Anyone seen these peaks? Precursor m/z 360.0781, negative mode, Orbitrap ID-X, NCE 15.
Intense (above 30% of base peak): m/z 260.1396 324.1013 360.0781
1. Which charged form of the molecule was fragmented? [M+Cl]-
2. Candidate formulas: C15H12FN7O (-0.1 ppm), C11H17F2N3O6 (+0.5 ppm), C9H19F4N3O3S (+1.1 ppm), C15H20NO5P (+2.4 ppm), C14H19N3O4S (-2.9 ppm); 27 CHNOPSFCl formulas within 5 ppm
3. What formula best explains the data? C14H19N3O4S
4. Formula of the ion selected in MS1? C14H19ClN3O4S-
5. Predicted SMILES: CN1c2ccc(NC(=O)C3CCOCC3)cc2N(C)S1(=O)=O
